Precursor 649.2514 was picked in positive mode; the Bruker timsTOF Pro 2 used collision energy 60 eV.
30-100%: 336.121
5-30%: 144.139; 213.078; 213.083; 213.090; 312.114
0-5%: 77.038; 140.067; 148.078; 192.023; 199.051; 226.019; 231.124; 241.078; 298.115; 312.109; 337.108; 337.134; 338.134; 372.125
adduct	[2M+Na]+
neutral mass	313.1314
formula	C18H19NO4
fragments	336.121 C18H19NNaO4+, 77.038 C6H5+
groups	amide; methoxy; benzene ring
smiles	COc1ccc(C)cc1NC(=O)Cc1ccc2c(c1)OCCO2
